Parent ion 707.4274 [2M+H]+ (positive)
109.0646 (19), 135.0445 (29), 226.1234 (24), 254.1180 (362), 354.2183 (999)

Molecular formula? C21H27N3O2
Formula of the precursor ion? C42H55N6O4+
Q: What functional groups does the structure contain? amide, tertiary amine, benzene ring, piperazine, furan
Best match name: N-({4-[(4-methylpiperazin-1-yl)methyl]phenyl}methyl)-4H,5H,6H-cyclopenta[c]furan-1-carboxamide
Molecular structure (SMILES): CN1CCN(Cc2ccc(CNC(=O)c3occ4c3CCC4)cc2)CC1
Instrument: Bruker timsTOF Pro 2
CE: 20/40/60 eV combined
Collision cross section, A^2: 256.8
